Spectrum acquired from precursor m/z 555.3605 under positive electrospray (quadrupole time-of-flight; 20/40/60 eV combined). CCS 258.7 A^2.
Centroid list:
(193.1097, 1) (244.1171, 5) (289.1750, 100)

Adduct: [2M+Na]+
Formula: C12H22N6O
Smiles: CN(C)C(CNC(=O)c1cn(CCN)nn1)C1CC1
Name: 1-(2-aminoethyl)-N-[2-cyclopropyl-2-(dimethylamino)ethyl]-1H-1,2,3-triazole-4-carboxamide
